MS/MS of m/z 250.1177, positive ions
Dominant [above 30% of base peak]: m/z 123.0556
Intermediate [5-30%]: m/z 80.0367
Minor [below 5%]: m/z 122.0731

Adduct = [M+H-CH3OH]+
Neutral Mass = 281.1376
Formula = C13H19N3O4
Smiles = COCC1(C(=O)O)CCCN1C(=O)c1cc(C)n(C)n1
Instrument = Bruker timsTOF Pro 2
Collision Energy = 60 eV
Ccs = 152.9
